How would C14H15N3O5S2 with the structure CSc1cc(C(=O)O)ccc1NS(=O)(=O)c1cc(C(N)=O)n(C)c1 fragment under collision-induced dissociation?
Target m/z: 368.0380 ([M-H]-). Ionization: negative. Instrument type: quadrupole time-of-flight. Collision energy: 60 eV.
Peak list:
122.008	100
134.008	19
94.995	15
144.012	14
186.023	14
78.034	10
186.032	9
94.998	8
